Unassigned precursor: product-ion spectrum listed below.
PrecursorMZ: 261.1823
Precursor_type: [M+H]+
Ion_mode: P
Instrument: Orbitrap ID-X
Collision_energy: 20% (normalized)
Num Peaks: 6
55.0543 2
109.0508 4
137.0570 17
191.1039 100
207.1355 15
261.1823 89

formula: C13H20N6
smiles: CCC(CC)Nc1ncnc2c1nnn2CC1CC1
